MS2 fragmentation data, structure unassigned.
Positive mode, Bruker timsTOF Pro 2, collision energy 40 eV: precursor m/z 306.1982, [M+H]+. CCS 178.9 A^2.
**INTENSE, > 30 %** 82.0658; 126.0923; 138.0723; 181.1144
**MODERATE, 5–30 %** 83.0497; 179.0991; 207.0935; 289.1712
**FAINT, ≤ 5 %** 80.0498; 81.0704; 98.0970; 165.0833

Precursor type [M+H]+; M(neutral) = 306.1982 - 1.0073 = 305.1909 Da.
Note: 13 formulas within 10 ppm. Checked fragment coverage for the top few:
C17H24FN3O +1.9 ppm, 94%
C10H21F2N9 +7.0 ppm, 65%
C12H27N5O2S +7.8 ppm, 87%
Preferred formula C17H24FN3O -- +1.9 ppm, RDBE 7, strongest fragment support.
Candidate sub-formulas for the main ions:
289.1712 C17H22FN2O+, loss of ammonia (H3N)
207.0935 C11H12FN2O+, loss of C6H13N
181.1144 C10H14FN2+, loss of C7H11NO
179.0991 C10H12FN2+, loss of C7H13NO
138.0723 C8H9FN+, loss of C9H16N2O
126.0923 C7H12NO+, loss of C10H13FN2
83.0497 C5H7O+, loss of C12H18FN3
82.0658 C5H8N+, loss of C12H17FN2O
80.0498 C5H6N+, loss of C12H19FN2O
In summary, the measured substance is O=C(CC1CCNCC1)N1CCN(c2ccccc2F)CC1, of composition C17H24FN3O.
